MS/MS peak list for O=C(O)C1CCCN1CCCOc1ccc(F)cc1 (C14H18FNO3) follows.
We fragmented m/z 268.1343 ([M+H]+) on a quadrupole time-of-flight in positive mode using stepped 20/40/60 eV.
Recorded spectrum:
over 30% | 84.0812 [C5H10N+] / 222.1294 [C13H17FNO+] / 268.1347 [C14H19FNO3+]
5 to 30% | 83.0735 [C5H9N+] / 95.0296 [C6H4F+] / 100.0761 [C5H10NO+] / 125.0401 [C7H6FO+] / 128.0710 [C6H10NO2+]
CCS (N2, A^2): 160.6
